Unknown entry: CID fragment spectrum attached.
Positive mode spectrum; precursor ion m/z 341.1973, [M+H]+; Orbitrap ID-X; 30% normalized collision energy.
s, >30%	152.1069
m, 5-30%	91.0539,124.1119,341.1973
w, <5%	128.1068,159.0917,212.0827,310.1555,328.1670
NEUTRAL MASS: 340.1899
NEUTRAL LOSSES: CH5N (methylamine) to 310.1555
FORMULA: C19H24N4O2
RDBE: 10
GROUPS: amide; tertiary amine; benzene ring; indole; piperidine
SMILES: CNC(=O)c1cc2cc(NC(=O)C3CCN(C4CC4)CC3)ccc2[nH]1
